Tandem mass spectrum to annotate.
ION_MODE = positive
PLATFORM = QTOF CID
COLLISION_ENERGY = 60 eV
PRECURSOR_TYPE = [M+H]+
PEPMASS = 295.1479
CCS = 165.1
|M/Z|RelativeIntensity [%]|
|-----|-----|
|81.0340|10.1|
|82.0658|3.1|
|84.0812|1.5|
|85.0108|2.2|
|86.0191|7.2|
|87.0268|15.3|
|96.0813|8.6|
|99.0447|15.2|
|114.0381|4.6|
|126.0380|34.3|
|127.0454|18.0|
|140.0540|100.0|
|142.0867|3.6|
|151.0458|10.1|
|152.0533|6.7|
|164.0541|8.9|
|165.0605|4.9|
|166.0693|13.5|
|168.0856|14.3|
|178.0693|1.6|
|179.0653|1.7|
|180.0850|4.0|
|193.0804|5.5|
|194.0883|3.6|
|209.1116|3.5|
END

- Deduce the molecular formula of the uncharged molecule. C15H22N2O2S
- Enter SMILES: Cc1nc(C2CCCN(CC3(C(=O)O)CC3)C2)sc1C
